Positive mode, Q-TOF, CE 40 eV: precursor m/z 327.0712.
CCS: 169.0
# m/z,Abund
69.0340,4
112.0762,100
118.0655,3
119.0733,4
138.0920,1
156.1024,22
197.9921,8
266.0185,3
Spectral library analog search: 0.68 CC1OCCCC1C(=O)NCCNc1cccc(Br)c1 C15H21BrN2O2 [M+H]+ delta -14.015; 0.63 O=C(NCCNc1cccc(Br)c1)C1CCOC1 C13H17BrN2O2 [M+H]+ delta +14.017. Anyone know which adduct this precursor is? [M+H]+. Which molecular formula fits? C14H19BrN2O2. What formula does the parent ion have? C14H20BrN2O2+. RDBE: 6. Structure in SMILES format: CC1OCCC1C(=O)NCCNc1cccc(Br)c1. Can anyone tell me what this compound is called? N-{2-[(3-bromophenyl)amino]ethyl}-2-methyloxolane-3-carboxamide.
